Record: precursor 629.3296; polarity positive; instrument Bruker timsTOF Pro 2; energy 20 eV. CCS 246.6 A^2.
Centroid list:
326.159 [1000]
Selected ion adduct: [2M+Na]+. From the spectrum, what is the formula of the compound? C15H21N5O2. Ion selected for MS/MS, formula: C30H42N10NaO4+. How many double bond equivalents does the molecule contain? 8.
